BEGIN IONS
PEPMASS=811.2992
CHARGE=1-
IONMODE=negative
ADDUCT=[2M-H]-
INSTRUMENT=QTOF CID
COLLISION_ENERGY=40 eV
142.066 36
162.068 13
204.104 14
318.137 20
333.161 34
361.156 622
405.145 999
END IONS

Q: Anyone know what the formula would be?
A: C23H22N2O5
Q: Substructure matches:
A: carboxylic acid; amide; methoxy; benzene ring; pyridine
Q: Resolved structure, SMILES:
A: c1(OC)cc2c(cc1OC)CCN(C(=O)c1ccc3ccccc3n1)C2CC(=O)O
